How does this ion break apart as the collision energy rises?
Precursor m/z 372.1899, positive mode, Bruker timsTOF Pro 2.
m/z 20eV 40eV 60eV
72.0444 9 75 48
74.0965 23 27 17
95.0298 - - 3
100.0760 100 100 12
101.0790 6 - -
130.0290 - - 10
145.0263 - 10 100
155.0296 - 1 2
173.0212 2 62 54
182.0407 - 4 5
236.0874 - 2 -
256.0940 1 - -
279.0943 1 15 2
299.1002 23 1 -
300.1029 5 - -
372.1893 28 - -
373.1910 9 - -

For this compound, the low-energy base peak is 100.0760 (C5H10NO+) and the high-energy base peak is 145.0263 (C7H4F3+).
{"adduct": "[M+H]+", "fragments": "299.1002 C14H14F3N2O2+, 279.0943 C14H13F2N2O2+, 173.0212 C8H4F3O+, 145.0263 C7H4F3+, 100.0760 C5H10NO+, 74.0965 C4H12N+, 72.0444 C3H6NO+", "formula": "C18H24F3N3O2", "smiles": "CCN(CC)C(=O)NC1CCN(C(=O)c2ccccc2C(F)(F)F)CC1"}
